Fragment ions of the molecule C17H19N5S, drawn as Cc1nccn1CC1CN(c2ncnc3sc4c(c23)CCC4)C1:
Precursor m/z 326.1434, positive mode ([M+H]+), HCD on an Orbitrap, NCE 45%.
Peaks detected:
<pre>
ion 70.0650: 5 C4H8N+,
ion 82.0649: 8,
ion 94.0649: 16 C6H8N+,
ion 95.0602: 10 C5H7N2+,
ion 123.0915: 100 C7H11N2+,
ion 135.0915: 25 C8H11N2+,
ion 175.0324: 4 C9H7N2S+,
ion 192.0588: 6 C9H10N3S+,
ion 202.0432: 14 C10H8N3S+,
ion 203.0509: 6 C10H9N3S+,
ion 204.0589: 25 C10H10N3S+,
ion 216.0590: 7 C11H10N3S+,
ion 229.0667: 5 C12H11N3S+,
ion 232.0903: 6 C12H14N3S+,
ion 244.0901: 48 C13H14N3S+,
ion 326.1431: 13 C17H20N5S+
</pre>
